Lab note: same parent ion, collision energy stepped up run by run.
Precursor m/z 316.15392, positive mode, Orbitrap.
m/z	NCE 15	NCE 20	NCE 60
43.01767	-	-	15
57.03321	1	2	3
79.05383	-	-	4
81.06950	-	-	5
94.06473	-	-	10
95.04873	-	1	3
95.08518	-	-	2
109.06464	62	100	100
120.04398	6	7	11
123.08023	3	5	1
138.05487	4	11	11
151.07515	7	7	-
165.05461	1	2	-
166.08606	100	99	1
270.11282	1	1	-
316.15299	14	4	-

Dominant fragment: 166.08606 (C9H12NO2+) at low energy, 109.06464 (C7H9O+) at high energy.
{"adduct": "[M+H]+", "formula": "C18H21NO4", "smiles": "CCOC(=O)c1ccc(NC(=O)CCc2ccc(CC)o2)cc1"}
